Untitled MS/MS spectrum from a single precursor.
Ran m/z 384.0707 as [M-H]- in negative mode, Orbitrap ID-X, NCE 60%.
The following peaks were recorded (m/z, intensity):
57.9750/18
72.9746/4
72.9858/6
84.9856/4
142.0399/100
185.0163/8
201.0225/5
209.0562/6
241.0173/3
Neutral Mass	385.0780
Precursor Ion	C16H14N7OS2-
Formula	C16H15N7OS2
Smiles	CC(C)c1nnc(NC(=O)CSc2nnc3c(n2)[nH]c2ccccc23)s1
Name	N-(5-isopropyl-1,3,4-thiadiazol-2-yl)-2-(5H-[1,2,4]triazino[5,6-b]indol-3-ylsulfanyl)acetamide
